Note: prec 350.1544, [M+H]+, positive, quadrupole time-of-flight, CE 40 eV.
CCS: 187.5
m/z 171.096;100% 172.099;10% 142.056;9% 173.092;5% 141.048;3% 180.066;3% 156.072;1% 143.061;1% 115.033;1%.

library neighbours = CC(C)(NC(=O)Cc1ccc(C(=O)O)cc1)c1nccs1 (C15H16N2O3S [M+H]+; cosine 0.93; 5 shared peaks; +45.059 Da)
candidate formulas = C12H26F2NO6P (+1.6 ppm), C17H23N3O3S (+3.2 ppm), C19H21F2NO3 (-5.2 ppm), C13H27F3NO2PS (+5.4 ppm), C19H24ClNO3 (+7.6 ppm); 58 CHNOPSFCl formulas within 10 ppm
formula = C17H23N3O3S
fragments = 171.096 C8H15N2S+; 142.056 C6H10N2S+; 141.048 C6H9N2S+
smiles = CCC(C)c1csc(N(C)C(=O)c2[nH]c(C)c(C(=O)OC)c2C)n1
